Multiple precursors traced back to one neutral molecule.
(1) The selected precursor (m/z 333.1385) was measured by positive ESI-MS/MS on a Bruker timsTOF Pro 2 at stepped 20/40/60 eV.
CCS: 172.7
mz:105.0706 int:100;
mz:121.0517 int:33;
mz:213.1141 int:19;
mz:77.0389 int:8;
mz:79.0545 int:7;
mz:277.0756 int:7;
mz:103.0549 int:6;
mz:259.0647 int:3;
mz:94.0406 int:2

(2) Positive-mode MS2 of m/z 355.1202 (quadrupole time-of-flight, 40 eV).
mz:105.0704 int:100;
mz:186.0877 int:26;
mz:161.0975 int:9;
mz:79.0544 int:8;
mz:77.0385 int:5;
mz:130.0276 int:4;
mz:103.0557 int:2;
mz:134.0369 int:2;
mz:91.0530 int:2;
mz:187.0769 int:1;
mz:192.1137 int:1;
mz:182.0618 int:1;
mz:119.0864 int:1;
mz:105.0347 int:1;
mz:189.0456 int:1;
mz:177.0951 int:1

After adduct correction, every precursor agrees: 332.1312 from 333.1385 as [M+H]+; 332.1310 from 355.1202 as [M+Na]+.
FORMULA	C16H20N4O2S
FRAGMENTS	from the [M+H]+ precursor, 277.0756 C12H13N4O2S+, 105.0706 C8H9+, 103.0549 C8H7+, 79.0545 C6H7+, 77.0389 C6H5+
SMILES	Cc1cccc(CS(=O)(=O)Nc2nn(C(C)(C)C)cc2C#N)c1
